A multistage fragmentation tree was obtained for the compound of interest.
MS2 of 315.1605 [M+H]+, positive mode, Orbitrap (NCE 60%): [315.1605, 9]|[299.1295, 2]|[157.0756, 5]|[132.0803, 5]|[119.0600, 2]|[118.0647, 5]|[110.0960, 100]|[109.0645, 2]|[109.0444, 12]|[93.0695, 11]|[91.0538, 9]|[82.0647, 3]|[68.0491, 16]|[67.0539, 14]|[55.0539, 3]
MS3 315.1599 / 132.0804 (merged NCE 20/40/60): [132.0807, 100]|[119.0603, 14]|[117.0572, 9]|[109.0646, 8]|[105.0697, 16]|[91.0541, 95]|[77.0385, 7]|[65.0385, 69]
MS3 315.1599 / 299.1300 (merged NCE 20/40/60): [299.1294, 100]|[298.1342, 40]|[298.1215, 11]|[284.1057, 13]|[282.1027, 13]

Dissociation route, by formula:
C17H20FN4O+, minus C8H10FN3O gives C9H10N+
C17H20FN4O+, minus CH4 gives C16H16FN4O+
- Which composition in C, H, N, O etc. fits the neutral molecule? C17H19FN4O
- What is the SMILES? O=C(Cc1ccc(F)cc1)N1C2CCC1CC(n1cncn1)C2
